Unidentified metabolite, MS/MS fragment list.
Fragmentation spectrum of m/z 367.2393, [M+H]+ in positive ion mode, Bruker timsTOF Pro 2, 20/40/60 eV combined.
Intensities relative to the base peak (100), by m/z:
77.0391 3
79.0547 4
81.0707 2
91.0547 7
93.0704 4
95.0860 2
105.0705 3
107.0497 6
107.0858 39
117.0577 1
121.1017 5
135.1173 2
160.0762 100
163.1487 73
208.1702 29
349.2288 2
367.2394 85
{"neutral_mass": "366.2307", "fragments": "163.1487 C12H19+, 160.0762 C10H10NO+, 107.0858 C8H11+", "diagnostic_ions": "77.0391 = phenyl", "formula": "C23H30N2O2", "rdbe": "10", "name": "3,5-dimethyl-N-[2-(4-methyl-1,3-benzoxazol-2-yl)ethyl]adamantane-1-carboxamide", "smiles": "Cc1cccc2oc(CCNC(=O)C34CC5CC(C)(CC(C)(C5)C3)C4)nc12"}
